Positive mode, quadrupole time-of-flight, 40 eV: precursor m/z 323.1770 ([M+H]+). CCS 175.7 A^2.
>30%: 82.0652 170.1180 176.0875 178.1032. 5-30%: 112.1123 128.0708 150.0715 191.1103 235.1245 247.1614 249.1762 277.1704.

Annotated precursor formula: C17H24FN2O3+
Interpreted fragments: 277.1704 C16H22FN2O+; 178.1032 C11H13FN+; 176.0875 C11H11FN+; 170.1180 C9H16NO2+; 82.0652 C5H8N+
Assignment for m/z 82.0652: C5H8N+
Precursor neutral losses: CH2O2 (formic acid (or H2O + CO)) to 277.1704
So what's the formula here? C17H23FN2O3
What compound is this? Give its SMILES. CCCN(CC(=O)O)C1CCCN(c2ccc(F)cc2C)C1=O
